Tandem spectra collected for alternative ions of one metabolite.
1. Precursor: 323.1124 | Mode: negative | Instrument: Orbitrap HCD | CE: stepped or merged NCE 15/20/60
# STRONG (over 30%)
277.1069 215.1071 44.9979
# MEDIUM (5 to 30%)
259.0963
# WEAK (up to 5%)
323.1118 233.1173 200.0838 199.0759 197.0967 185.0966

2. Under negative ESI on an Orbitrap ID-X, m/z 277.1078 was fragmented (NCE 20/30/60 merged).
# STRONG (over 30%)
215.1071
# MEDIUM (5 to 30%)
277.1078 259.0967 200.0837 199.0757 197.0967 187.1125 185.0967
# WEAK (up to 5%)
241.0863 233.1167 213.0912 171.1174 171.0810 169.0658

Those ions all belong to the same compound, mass 278.1142 from 323.1124 as [M+HCOO]-, 278.1151 from 277.1078 as [M-H]-.
FORMULA: C15H18O5
FRAGMENTS: from the [M+HCOO]- precursor, 277.1069 C15H17O5-; 259.0963 C15H15O4-; 215.1071 C14H15O2-; 199.0759 C13H11O2-; 44.9979 CHO2-
CLASS: Organoheterocyclic compounds > Lactones > Gamma butyrolactones
NP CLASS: Terpenoids / Sesquiterpenoids
NAME: 11beta,13-Dihydrolactucin
SMILES: CC1=C2C(=O)C=C(CO)C2C2OC(=O)C(C)C2C(O)C1
REPORTED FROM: Cichorium intybus, Cichorium endivia, Lactuca sativa, Cichorium pumilum and 10 more
